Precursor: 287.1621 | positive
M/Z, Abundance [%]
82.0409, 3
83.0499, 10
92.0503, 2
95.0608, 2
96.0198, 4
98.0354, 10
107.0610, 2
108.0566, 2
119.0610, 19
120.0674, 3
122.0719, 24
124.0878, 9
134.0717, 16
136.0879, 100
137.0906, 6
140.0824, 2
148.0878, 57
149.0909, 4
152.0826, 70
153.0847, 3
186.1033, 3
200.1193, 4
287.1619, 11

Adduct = [M+H]+
Candidate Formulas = C14H18N6O (+2.1 ppm), C16H24F2S (-6.5 ppm), C13H22N2O5 (+6.8 ppm), C18H22O3 (-7.2 ppm); 20 CHNOPSFCl formulas within 10 ppm
Formula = C14H18N6O
Fragments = 152.0826 C7H10N3O+; 148.0878 C8H10N3+; 136.0879 C7H10N3+
Smiles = c1cc(NCC2CCOC2c2ncn[nH]2)nc(C2CC2)n1
Instrument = Bruker timsTOF Pro 2
Collision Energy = 40 eV
Ccs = 168.7
